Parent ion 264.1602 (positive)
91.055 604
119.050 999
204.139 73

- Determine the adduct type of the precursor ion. [M+H]+
- Which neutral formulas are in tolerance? C8H21N7OS (+0.4 ppm), C15H21NO3 (+3.0 ppm), C8H18FN7O2 (+8.8 ppm), C12H25NO3S (-9.8 ppm); 9 CHNOPSFCl formulas within 10 ppm
- Molecular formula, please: C15H21NO3
- Functional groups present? ester, amide, methoxy, benzene ring
- Candidate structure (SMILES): COC(=O)C(CC(C)C)NC(=O)c1cccc(C)c1
- MS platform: Bruker timsTOF Pro 2
- Which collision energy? 20/40/60 eV combined
- Collision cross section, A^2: 162.1
